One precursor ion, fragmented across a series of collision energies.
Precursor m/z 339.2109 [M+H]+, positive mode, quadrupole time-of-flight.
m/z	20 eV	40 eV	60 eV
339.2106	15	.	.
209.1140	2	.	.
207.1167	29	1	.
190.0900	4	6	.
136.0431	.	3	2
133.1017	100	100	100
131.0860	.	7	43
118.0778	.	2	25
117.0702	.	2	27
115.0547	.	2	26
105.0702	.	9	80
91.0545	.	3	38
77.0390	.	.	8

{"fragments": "133.1017 C10H13+, 131.0860 C10H11+, 118.0778 C9H10+, 117.0702 C9H9+, 115.0547 C9H7+, 105.0702 C8H9+, 91.0545 C7H7+", "formula": "C18H30N2O2S", "smiles": "Cc1ccc(C(C)NC2CCN(CCS(C)(=O)=O)CC2)c(C)c1", "name": "N-[1-(2,4-dimethylphenyl)ethyl]-1-(2-methanesulfonylethyl)piperidin-4-amine"}
